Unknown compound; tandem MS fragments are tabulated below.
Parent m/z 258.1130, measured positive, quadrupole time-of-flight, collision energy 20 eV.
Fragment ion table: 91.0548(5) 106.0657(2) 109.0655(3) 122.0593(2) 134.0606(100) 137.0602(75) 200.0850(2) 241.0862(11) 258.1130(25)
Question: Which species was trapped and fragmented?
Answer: [M+H]+
Question: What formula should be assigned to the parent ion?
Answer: C15H16NO3+
Question: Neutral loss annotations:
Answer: H3N (ammonia) to 241.0862
Question: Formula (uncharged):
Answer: C15H15NO3
Question: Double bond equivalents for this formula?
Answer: 9
Question: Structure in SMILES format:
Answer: COc1ccccc1OCc1cccc(C(N)=O)c1
